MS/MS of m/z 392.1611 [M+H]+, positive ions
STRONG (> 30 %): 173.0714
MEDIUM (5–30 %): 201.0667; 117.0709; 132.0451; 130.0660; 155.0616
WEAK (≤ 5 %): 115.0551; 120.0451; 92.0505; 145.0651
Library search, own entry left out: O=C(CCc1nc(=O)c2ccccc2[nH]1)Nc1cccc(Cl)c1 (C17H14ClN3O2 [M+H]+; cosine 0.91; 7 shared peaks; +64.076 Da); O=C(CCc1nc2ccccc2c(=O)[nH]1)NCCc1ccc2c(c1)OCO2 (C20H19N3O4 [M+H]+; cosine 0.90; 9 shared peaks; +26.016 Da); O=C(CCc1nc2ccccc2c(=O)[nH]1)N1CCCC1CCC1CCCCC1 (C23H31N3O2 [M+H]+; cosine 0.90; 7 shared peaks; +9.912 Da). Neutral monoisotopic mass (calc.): 391.1532. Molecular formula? C22H21N3O4. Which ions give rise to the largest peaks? 201.0667 C11H9N2O2+; 173.0714 C10H9N2O+; 117.0709 C9H9+. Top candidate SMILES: O=C(CCc1nc2ccccc2c(=O)[nH]1)N1CCCC1c1ccc2c(c1)OCO2. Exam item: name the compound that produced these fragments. 2-{3-[2-(1,3-dioxaindan-5-yl)pyrrolidin-1-yl]-3-oxopropyl}-3,4-dihydroquinazolin-4-one. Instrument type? Bruker timsTOF Pro 2. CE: 60 eV. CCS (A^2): 196.1.
